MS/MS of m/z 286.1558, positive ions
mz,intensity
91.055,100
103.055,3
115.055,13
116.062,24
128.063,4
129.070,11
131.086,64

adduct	[M+H]+
candidate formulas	C16H19N3O2 (+2.8 ppm), C15H24ClNO2 (-3.6 ppm), C9H24FN5S2 (+9.8 ppm); 21 CHNOPSFCl formulas within 10 ppm
formula	C16H19N3O2
smiles	Cc1noc(CCNC(=O)C2CCCc3ccccc32)n1
instrument	Bruker timsTOF Pro 2
collision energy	60 eV
ccs	166.3
